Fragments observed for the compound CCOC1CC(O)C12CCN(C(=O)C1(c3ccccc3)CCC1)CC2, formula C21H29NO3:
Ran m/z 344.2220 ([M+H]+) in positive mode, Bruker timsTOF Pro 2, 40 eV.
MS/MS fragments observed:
# High
103.0545 [C8H7+], 131.0861 [C10H11+]
# Mid
91.0544 [C7H7+], 129.0703 [C10H9+]
# Low
116.0621 [C9H8+], 117.0692 [C9H9+], 122.0969 [C8H12N+], 186.1496 [C10H20NO2+]
